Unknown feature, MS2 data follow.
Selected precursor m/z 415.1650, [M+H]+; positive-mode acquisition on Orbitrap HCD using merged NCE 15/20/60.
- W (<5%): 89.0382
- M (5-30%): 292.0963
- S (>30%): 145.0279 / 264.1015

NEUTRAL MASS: 414.1580
PRECURSOR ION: C25H23N2O4+
FRAGMENTS: 292.0963 C18H14NO3+, 264.1015 C17H14NO2+, 145.0279 C9H5O2+
FORMULA: C25H22N2O4
RDBE: 16
GROUPS: amide, methoxy, benzene ring, furan
SMILES: COc1cccc(NC(=O)C(Cc2ccccc2)NC(=O)c2cc3ccccc3o2)c1
NAME: EiM08-08779
